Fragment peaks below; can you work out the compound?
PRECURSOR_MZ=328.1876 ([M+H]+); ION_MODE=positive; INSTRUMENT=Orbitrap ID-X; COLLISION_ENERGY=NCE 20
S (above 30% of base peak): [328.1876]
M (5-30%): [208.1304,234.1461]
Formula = C16H21N7O
Smiles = CCNc1nc(NCC)nc(N(C#N)CCOc2ccccc2)n1
